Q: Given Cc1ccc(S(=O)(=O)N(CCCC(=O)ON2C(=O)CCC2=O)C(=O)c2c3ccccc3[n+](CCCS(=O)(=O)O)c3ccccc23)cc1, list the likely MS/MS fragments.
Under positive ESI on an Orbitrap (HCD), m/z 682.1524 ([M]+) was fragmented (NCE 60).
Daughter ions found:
strong (>30%): 245.107 208.076 205.076 180.081
medium (5-30%): 327.080 301.077 244.100 231.092 218.084 206.060 196.076 123.011
